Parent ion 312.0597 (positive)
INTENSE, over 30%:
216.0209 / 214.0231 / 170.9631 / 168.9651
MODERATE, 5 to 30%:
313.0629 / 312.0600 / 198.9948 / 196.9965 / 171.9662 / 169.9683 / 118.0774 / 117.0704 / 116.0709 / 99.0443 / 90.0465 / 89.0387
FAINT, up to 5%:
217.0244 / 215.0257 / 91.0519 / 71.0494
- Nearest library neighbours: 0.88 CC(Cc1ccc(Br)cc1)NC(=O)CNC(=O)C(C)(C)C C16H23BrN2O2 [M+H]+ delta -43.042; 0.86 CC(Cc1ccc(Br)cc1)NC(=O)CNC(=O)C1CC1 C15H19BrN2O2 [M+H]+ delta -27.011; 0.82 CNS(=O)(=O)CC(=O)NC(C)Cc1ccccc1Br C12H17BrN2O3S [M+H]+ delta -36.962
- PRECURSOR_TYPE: [M+H]+
- Neutral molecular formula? C14H18BrNO2
- Annotated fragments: 214.0231 C9H13BrN+; 196.9965 C9H10Br+; 168.9651 C7H6Br+; 117.0704 C9H9+; 116.0709 C5H10NO2+; 99.0443 C5H7O2+; 90.0465 C7H6+; 89.0387 C7H5+
- Can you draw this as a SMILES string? CC(Cc1ccccc1Br)NC(=O)C1CCOC1
- Which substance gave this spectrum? N-[1-(2-bromophenyl)propan-2-yl]oxolane-3-carboxamide
- Instrument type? Bruker timsTOF Pro 2
- CE: stepped 20/40/60 eV
- Collision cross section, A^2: 156.6
